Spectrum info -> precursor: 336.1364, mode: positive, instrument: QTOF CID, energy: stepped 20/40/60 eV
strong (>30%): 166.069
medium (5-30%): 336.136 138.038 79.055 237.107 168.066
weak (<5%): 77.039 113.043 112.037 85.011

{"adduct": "[M+H]+", "neutral_mass": "335.1279", "precursor_ion": "C14H21F3N3OS+", "fragments": "237.107 C12H17N2OS+", "formula": "C14H20F3N3OS", "rdbe": "5", "groups": "amide; secondary amine; thiazole; trifluoromethyl", "smiles": "CC(NC(=O)CCNCC(F)(F)F)c1nc2c(s1)CCCC2", "name": "N-[1-(4,5,6,7-tetrahydro-1,3-benzothiazol-2-yl)ethyl]-3-[(2,2,2-trifluoroethyl)amino]propanamide"}
